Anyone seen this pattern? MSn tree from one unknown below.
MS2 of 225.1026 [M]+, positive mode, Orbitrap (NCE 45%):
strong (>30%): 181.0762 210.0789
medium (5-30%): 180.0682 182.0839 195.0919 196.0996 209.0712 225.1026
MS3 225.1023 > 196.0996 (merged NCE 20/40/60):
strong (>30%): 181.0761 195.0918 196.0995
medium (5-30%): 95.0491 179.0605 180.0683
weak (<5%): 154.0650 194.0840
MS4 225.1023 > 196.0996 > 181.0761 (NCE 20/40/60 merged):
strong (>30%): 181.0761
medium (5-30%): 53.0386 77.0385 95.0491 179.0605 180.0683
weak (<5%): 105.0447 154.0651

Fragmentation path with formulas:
C14H13N2O+ -(CHO)-> C13H12N2+ -(CH3)-> C12H9N2+
{"formula": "C14H13N2O+", "smiles": "COc1cccc2c1nc1ccccc1[n+]2C", "name": "1-methoxy-5-methylphenazin-5-ium"}
